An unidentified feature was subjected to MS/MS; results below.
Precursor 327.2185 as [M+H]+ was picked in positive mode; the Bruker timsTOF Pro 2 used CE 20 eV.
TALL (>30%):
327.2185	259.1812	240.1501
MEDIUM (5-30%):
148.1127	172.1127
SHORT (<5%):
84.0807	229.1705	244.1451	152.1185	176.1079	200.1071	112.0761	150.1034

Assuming [M+H]+, what neutral mass results? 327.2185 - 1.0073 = 326.2112 Da.
Formula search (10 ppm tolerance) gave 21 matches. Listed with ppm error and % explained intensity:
C19H26N4O +1.7 ppm, 100%
C9H24F2N10O +2.9 ppm, 98%
C12H31N4O4P +9.0 ppm, 57%
Formula C19H26N4O matches the most product ion signal (+1.7 ppm, 9 rings plus double bonds).
Top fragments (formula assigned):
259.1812 C16H23N2O+, loss of C3H4N2
240.1501 C15H18N3+, loss of C4H9NO
172.1127 C12H14N+, loss of C7H13N3O
148.1127 C10H14N+, loss of C9H13N3O
84.0807 C5H10N+, loss of C14H17N3O
Final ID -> CC(C)NC(=O)C(c1ccccc1)N1CCCC1Cn1cccn1 | C19H26N4O
